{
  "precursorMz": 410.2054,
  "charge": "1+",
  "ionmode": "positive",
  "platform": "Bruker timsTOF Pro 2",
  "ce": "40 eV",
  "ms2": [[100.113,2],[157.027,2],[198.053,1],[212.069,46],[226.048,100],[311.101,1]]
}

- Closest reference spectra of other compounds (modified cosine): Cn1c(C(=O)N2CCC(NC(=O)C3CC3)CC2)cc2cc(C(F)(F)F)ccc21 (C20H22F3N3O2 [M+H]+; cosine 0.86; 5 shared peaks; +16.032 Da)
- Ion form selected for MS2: [M+H]+
- Neutral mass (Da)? 409.1977
- Possible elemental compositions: C21H26F3N3O2 (+1.0 ppm), C13H30F3N5O4S (+2.6 ppm), C18H35NO5S2 (+6.0 ppm); 89 CHNOPSFCl formulas within 10 ppm
- Empirical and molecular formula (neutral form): C21H26F3N3O2
- Connectivity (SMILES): CCN(CC(=O)N1CCCCCC1)C(=O)c1cc2cc(C(F)(F)F)ccc2n1C
- Name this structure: N-[2-(azepan-1-yl)-2-oxoethyl]-N-ethyl-1-methyl-5-(trifluoromethyl)-1H-indole-2-carboxamide
